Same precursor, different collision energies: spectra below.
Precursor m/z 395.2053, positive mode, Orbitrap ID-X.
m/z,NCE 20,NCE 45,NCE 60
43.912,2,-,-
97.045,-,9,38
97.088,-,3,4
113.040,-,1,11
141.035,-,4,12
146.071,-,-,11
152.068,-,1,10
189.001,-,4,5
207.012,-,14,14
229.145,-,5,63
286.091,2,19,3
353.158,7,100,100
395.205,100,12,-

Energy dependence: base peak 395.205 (C20H26F3N4O+) at low CE -> 353.158 (C17H20F3N4O+) at high CE.
Question: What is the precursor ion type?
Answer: [M+H]+
Question: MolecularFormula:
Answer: C20H25F3N4O
Question: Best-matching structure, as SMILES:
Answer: CC(C)n1c(N2CC3CN(C(=O)CCC(F)(F)F)CC3C2)nc2ccccc21
